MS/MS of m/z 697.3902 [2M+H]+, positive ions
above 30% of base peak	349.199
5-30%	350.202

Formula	C16H24N6O3
Precursor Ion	C32H49N12O6+
Instrument	Bruker timsTOF Pro 2
Collision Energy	20 eV
Ccs	248.6
